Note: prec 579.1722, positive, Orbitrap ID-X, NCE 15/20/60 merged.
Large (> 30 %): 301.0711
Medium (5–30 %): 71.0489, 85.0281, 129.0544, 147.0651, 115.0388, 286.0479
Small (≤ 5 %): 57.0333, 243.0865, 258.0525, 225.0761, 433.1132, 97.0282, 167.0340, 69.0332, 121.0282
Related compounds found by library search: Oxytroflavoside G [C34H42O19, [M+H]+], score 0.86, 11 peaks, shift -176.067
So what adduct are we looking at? [M+H]+
Anyone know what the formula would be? C27H30O14
Formula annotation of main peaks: 301.0711 C16H13O6+; 147.0651 C6H11O4+; 129.0544 C6H9O3+; 85.0281 C4H5O2+; 71.0489 C4H7O+
Structure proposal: C1(OC2C(Oc3c(-c4ccc(O)cc4)oc4cc(OC)cc(O)c4c3=O)OC(CO)C2O)OC(C)C(O)C(O)C1O
